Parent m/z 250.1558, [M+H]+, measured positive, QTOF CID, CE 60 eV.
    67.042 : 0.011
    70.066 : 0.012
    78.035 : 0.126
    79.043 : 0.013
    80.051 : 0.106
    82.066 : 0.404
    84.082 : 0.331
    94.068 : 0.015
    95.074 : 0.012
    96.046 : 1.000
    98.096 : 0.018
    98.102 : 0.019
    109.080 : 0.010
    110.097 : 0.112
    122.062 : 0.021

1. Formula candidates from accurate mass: C10H20FN3O3 (-1.4 ppm), C13H19N3O2 (+3.2 ppm), C12H24ClNO2 (-4.1 ppm), C8H20ClN7 (+6.6 ppm); 5 CHNOPSFCl formulas within 10 ppm
2. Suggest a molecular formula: C13H19N3O2
3. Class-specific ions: 84.082 = tetrahydropyridinium (piperidine type)
4. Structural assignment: c1ccncc1OC(C)C(=O)N1CCCC(N)C1
